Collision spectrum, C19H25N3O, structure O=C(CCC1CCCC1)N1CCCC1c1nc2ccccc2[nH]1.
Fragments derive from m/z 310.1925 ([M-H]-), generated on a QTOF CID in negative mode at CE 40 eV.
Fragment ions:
117.045: 21 [C7H5N2-]; 157.077: 6 [C10H9N2-]; 158.073: 11 [C9H8N3-]; 184.088: 2 [C11H10N3-]; 186.104: 100 [C11H12N3-]
Ion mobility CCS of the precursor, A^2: 176.4
